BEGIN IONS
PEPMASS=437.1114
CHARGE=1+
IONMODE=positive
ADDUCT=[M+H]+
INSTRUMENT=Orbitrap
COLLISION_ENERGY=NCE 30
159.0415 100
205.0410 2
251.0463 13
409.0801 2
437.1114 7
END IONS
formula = C21H16F4N2O4
fragments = 251.0463 C11H8FN2O4+; 159.0415 C8H6F3+
smiles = CCOC(=O)c1nn(-c2ccc(F)cc2)c(=O)cc1OCc1cccc(C(F)(F)F)c1
